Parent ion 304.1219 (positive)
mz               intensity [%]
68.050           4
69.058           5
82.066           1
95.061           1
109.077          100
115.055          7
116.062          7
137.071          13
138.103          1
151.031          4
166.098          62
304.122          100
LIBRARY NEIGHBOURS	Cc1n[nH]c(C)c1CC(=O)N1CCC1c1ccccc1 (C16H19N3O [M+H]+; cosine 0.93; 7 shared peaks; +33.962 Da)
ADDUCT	[M+H]+
NEUTRAL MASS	303.1138
FORMULA	C16H18ClN3O
PRECURSOR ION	C16H19ClN3O+
RDBE	9
SMILES	Cc1n[nH]c(C)c1CC(=O)N1CCC1c1ccc(Cl)cc1
INSTRUMENT	Bruker timsTOF Pro 2
COLLISION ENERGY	20/40/60 eV combined
CCS	176.6
